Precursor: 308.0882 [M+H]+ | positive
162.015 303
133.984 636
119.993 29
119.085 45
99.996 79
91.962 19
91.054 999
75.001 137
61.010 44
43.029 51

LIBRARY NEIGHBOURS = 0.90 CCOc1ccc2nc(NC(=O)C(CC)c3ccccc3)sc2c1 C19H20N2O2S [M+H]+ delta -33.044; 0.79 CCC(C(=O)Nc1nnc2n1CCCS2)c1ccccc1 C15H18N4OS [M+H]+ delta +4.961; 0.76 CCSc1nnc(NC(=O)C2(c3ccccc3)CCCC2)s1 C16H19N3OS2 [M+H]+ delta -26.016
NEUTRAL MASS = 307.0813
FORMULA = C14H17N3OS2
PRECURSOR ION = C14H18N3OS2+
SMILES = c1ccccc1C(CC)C(=O)Nc1nnc(SCC)s1
INSTRUMENT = Orbitrap ID-X
COLLISION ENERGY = NCE 60
